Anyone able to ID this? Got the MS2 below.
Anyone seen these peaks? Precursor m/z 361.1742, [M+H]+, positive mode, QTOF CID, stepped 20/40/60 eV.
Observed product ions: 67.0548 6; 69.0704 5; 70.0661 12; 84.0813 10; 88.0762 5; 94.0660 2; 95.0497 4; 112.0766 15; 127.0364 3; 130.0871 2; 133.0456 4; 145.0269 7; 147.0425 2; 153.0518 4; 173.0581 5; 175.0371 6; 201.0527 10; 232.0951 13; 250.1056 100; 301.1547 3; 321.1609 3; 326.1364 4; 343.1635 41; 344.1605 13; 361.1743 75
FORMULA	C17H23F3N2O3
SMILES	CN(CC(O)COc1ccc(C(F)(F)F)cc1)C(=O)C1CCCC1N
